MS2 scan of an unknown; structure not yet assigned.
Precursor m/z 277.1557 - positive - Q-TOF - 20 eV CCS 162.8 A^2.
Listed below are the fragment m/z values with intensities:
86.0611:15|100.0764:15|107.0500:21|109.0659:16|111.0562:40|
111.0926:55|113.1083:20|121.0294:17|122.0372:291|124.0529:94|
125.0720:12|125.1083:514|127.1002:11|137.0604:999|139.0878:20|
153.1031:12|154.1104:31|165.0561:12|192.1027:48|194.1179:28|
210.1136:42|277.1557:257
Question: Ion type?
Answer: [M+H]+
Question: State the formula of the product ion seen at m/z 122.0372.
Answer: C7H6O2+
Question: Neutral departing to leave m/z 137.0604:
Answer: C7H12N2O
Question: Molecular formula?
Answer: C15H20N2O3
Question: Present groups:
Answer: amide, methoxy, nitrile, benzene ring
Question: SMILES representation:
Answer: CCN(CC(C)C#N)C(=O)COc1ccccc1OC
